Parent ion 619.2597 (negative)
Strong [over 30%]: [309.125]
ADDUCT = [2M-H]-
FORMULA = C15H19FN2O4
PRECURSOR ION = C30H37F2N4O8-
INSTRUMENT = Bruker timsTOF Pro 2
COLLISION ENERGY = 20 eV
CCS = 234.9
